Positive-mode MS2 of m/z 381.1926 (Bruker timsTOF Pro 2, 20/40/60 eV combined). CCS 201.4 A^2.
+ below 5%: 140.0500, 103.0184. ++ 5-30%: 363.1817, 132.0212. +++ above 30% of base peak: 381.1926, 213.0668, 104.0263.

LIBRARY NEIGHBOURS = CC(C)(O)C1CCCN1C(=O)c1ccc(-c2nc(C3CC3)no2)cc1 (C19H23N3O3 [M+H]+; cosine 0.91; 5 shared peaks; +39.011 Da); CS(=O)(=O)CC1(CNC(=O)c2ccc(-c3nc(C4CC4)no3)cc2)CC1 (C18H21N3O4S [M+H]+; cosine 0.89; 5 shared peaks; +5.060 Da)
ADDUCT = [M+H]+
CANDIDATE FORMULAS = C21H24N4O3 (+1.3 ppm), C17H32O7S (-4.1 ppm), C14H29FN6OS2 (+6.6 ppm), C18H25F5N2O (-8.9 ppm); 68 CHNOPSFCl formulas within 10 ppm
FORMULA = C21H24N4O3
NEUTRAL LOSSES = H2O (water) to 363.1817
SMILES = O=C1CC(C2CCCCN2C(=O)c2ccc(-c3nc(C4CC4)no3)cc2)CN1
